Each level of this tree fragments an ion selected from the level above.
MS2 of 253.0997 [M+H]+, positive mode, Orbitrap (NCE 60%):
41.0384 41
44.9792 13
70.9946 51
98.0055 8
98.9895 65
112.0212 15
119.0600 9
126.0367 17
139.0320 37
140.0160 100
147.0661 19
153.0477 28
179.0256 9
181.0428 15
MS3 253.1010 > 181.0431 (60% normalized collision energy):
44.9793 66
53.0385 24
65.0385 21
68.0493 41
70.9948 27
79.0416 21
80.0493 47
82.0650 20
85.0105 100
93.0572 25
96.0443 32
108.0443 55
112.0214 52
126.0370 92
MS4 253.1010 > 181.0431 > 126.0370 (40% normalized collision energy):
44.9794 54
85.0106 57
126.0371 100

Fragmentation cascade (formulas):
C12H17N2O2S+ -(C4H8O)-> C8H9N2OS+ -(C2HNO)-> C6H8NS+
FORMULA	C12H16N2O2S
SMILES	Cc1nsc(C)c1C(=O)N(C1CC1)C1COC1
